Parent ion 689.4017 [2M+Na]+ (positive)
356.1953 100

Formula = C18H27N3O3
Instrument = Bruker timsTOF Pro 2
Collision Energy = 20 eV
Ccs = 264.5
